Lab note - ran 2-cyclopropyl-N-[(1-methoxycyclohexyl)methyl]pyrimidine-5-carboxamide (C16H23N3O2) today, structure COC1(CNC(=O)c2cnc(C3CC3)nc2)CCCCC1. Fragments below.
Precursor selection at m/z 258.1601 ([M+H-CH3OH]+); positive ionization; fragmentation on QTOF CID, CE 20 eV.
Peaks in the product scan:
- > 30 %: 147.0562 [C8H7N2O+] 164.0827 [C8H10N3O+] 258.1609 [C15H20N3O+]
- 5–30 %: 95.0858 [C7H11+] 119.0612 [C7H7N2+] 176.0833 [C9H10N3O+]
- ≤ 5 %: 67.0537 [C5H7+]
